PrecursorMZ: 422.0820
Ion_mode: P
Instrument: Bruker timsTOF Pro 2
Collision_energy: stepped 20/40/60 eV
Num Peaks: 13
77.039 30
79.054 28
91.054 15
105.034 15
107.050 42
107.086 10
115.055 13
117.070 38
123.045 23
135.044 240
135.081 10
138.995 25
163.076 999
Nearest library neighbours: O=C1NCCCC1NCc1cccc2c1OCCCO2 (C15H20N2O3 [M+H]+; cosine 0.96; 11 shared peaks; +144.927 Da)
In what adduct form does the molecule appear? [M+H]+
Possible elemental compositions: C11H21F5NO6PS (0.0 ppm), C20H20ClNO5S (-0.8 ppm), C15H23ClF3NO3S2 (-3.0 ppm), C20H18Cl2FN3O2 (-3.1 ppm), C21H22Cl2NO2P (-4.3 ppm); 245 CHNOPSFCl formulas within 10 ppm
Chemical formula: C20H20ClNO5S
Looking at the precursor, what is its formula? C20H21ClNO5S+
Marker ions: 77.039 = phenyl
Rings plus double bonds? 11
What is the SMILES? O=C(NCc1cccc2c1OCCCO2)C1(S(=O)(=O)c2ccc(Cl)cc2)CC1
